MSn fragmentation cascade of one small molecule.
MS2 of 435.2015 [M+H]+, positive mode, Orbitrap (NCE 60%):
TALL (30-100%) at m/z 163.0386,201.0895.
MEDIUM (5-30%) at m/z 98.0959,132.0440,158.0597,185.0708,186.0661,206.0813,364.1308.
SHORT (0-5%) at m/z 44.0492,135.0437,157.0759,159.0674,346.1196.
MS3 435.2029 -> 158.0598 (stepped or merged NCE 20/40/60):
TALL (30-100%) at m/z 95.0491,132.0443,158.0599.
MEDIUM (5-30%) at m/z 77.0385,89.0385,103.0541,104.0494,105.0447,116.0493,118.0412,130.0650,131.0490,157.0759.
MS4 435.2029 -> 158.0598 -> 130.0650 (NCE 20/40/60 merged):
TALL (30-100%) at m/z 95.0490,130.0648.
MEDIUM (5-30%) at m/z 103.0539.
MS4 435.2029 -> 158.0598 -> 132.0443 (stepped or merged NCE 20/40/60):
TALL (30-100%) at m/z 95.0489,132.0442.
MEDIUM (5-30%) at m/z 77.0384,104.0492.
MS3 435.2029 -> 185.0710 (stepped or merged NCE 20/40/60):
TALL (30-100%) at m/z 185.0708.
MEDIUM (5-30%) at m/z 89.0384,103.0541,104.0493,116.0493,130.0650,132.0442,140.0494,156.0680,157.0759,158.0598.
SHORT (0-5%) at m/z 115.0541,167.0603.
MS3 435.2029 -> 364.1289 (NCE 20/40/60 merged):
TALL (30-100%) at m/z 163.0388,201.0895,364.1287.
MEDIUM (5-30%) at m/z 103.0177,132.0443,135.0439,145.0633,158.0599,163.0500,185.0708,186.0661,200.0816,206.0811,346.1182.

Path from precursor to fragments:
C24H27N4O4+ -(C14H19N3O3)-> C10H8NO+ -(CO)-> C9H8N+
C24H27N4O4+ -(C14H19N3O3)-> C10H8NO+ -(C2H2)-> C8H6NO+
C24H27N4O4+ -(C13H18N2O3)-> C11H9N2O+
C24H27N4O4+ -(C4H9N)-> C20H18N3O4+
Assigned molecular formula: C24H26N4O4
Suggested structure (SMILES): COC(=O)c1ccc(C(=O)NCc2nn(CCN3CCCC3)c(=O)c3ccccc23)cc1
